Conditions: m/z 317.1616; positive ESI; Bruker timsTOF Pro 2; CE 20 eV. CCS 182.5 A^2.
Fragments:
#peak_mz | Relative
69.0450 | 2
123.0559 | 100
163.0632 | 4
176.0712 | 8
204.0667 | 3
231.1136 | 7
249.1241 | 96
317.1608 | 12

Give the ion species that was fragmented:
[M+H]+
Composition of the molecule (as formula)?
C16H20N4O3
Canonical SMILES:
CN(C)C(=O)COc1ccc(NC(=O)CCn2cccn2)cc1
Compound:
N-{4-[(dimethylcarbamoyl)methoxy]phenyl}-3-(1H-pyrazol-1-yl)propanamide
